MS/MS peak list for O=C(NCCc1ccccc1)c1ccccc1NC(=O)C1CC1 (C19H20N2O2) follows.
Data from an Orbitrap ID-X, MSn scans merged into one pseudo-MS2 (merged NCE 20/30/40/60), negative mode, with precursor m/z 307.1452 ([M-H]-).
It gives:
<pre>
41.998 | 11 (CNO-)
66.035 | 30 (C4H4N-)
92.050 | 6 (C6H6N-)
116.038 | 5 (C7H4N2-)
160.077 | 7 (C10H10NO-)
185.072 | 100 (C11H9N2O-)
203.082 | 24 (C11H11N2O2-)
307.144 | 23 (C19H19N2O2-)
</pre>
